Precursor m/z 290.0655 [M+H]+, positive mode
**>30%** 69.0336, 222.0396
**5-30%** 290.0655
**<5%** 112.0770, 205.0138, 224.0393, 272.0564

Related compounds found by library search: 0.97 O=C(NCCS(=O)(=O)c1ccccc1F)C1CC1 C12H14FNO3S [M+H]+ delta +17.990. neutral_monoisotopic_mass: 289.0584. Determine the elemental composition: C12H13F2NO3S. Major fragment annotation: 222.0396 C8H10F2NO2S+, 112.0770 C6H10NO+, 69.0336 C4H5O+. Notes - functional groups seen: amide, sulfone, benzene ring, aryl fluoride. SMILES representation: O=C(NCCS(=O)(=O)c1ccc(F)c(F)c1)C1CC1. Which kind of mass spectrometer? Bruker timsTOF Pro 2. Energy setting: 20 eV. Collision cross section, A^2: 158.1.
